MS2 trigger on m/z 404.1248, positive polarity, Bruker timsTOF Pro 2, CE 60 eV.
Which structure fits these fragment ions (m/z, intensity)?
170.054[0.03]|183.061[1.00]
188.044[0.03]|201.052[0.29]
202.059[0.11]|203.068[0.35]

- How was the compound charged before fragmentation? [M+H]+
- Assign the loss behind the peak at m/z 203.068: C7H11N3O2S
- What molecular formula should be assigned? C20H19F2N3O2S
- Degrees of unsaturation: 12
- Which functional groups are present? thioether; benzene ring; aryl fluoride
- Structure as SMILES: O=c1[nH]nc(SC(c2ccc(F)cc2)c2ccc(F)cc2)n1CC1CCCO1
- Name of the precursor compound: 3-{[bis(4-fluorophenyl)methyl]sulfanyl}-4-[(oxolan-2-yl)methyl]-4,5-dihydro-1H-1,2,4-triazol-5-one
